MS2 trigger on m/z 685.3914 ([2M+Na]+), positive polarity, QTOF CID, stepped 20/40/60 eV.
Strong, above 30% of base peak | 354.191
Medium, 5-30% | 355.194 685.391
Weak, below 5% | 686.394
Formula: C17H25N5O2
Rdbe: 8
